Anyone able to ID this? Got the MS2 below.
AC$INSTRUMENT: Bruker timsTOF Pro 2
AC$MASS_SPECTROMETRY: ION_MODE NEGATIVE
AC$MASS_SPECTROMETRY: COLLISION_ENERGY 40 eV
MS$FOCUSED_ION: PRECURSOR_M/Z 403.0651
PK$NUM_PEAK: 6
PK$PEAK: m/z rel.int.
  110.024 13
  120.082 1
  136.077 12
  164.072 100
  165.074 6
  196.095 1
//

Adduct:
[M-H]-
Propose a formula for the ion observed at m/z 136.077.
C8H10NO-
Which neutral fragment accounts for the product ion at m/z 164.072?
C10H10BrNO
MolecularFormula:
C19H21BrN2O3
Present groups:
ester, amide, methoxy, benzene ring, indole, aryl bromide
Substance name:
methyl 3-(5-bromo-1H-indol-3-yl)-2-[(cyclohex-3-en-1-yl)formamido]propanoate
Annotation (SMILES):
COC(=O)C(Cc1c[nH]c2ccc(Br)cc12)NC(=O)C1CC=CCC1
